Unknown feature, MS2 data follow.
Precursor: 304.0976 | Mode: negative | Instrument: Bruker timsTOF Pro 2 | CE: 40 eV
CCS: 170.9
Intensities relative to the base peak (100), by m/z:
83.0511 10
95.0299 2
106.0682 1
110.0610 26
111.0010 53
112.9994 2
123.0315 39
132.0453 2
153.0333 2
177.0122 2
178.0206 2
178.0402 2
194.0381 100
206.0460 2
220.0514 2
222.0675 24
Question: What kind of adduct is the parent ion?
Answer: [M-H]-
Question: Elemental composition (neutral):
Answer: C14H16ClN5O
Question: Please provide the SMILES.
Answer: O=C(CCc1nn[nH]n1)N1CCCC1c1ccc(Cl)cc1
Question: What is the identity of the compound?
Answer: 1-[2-(4-chlorophenyl)pyrrolidin-1-yl]-3-(2H-1,2,3,4-tetrazol-5-yl)propan-1-one
